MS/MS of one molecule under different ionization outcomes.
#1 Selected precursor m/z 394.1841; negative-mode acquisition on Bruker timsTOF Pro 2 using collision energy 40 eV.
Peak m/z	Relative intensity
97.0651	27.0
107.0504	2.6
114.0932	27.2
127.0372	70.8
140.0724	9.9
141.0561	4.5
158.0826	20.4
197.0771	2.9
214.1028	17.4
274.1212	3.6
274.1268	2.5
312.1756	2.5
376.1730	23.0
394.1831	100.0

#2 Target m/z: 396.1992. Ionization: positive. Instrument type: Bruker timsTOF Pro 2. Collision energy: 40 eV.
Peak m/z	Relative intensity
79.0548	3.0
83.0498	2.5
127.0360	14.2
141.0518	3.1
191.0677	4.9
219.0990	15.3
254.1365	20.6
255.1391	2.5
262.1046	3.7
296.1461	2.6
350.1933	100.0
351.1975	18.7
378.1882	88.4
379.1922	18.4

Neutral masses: 395.1914 from 394.1841 as [M-H]-; 395.1919 from 396.1992 as [M+H]+.
1. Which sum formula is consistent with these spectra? C21H27F2NO4
2. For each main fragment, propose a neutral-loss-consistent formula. from the [M+H]+ precursor, 378.1882 C21H26F2NO3+, 350.1933 C20H26F2NO2+, 254.1365 C14H18F2NO+, 219.0990 C14H13F2+, 127.0360 C7H5F2+
3. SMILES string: CC(C)(CC(=O)O)CC(=O)N1C2CCC1CC(O)(Cc1ccc(F)cc1F)C2
